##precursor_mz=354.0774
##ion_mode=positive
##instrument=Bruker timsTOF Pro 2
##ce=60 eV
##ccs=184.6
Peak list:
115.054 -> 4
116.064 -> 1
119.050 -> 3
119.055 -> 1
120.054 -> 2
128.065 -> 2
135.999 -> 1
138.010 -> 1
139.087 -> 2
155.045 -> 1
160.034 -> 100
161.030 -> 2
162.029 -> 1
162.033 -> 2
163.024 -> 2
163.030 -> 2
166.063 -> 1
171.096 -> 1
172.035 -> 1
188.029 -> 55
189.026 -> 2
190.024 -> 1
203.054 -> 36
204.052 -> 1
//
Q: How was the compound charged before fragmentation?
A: [M+Na]+
Q: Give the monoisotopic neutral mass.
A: 331.0878
Q: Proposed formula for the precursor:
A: C17H17NNaO4S+
Q: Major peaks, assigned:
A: 203.054 C12H11OS+, 188.029 C11H8OS+, 160.034 C10H8S+
Q: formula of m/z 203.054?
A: C12H11OS+
Q: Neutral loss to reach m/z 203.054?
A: C5H6NNaO3
Q: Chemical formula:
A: C17H17NO4S
Q: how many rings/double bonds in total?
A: 10
Q: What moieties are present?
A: carboxylic acid, amide, methoxy, benzene ring, thiophene
Q: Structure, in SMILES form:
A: COc1ccc(-c2ccc(CNC(=O)C3(C(=O)O)CC3)s2)cc1
